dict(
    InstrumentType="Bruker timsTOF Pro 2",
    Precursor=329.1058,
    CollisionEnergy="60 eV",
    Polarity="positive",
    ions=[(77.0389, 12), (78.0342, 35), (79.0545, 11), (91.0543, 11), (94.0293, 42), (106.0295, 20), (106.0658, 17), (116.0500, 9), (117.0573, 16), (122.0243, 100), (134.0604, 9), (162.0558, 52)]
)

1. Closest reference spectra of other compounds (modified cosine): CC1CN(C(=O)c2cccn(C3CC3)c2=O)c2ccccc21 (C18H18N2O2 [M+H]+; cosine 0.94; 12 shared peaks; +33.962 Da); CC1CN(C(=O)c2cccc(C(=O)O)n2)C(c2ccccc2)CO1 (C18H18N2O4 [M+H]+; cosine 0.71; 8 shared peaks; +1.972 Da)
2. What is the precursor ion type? [M+H]+
3. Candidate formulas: C18H17ClN2O2 (+2.0 ppm), C15H21Cl2F3 (+3.9 ppm), C19H12N4O2 (+7.6 ppm); 69 CHNOPSFCl formulas within 10 ppm
4. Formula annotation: C18H17ClN2O2
5. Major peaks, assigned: 162.0558 C9H8NO2+, 122.0243 C6H4NO2+, 106.0295 C6H4NO+, 94.0293 C5H4NO+, 78.0342 C5H4N+
6. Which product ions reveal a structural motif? 91.0543 = benzyl/tropylium, 77.0389 = phenyl
7. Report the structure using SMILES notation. CC1Cc2cc(Cl)ccc2N1C(=O)c1cccn(C2CC2)c1=O
